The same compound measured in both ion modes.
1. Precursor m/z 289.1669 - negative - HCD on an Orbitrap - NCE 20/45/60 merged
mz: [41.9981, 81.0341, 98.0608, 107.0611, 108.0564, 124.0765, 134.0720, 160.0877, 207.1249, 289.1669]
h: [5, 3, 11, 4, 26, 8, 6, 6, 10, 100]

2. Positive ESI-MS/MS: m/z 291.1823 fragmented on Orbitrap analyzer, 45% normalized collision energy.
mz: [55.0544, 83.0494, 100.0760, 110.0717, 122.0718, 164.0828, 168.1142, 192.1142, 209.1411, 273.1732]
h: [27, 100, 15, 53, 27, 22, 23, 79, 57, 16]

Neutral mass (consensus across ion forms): 290.1742 from 289.1669 as [M-H]-, 290.1750 from 291.1823 as [M+H]+
Which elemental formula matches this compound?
C15H22N4O2
MS2 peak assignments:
from the [M+H]+ precursor, 192.1142 C10H14N3O+, 122.0718 C6H8N3+, 110.0717 C5H8N3+, 83.0494 C5H7O+, 55.0544 C4H7+
Structure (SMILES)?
Cc1nccc(NC2COCCC2NC(=O)C2CC2C)n1
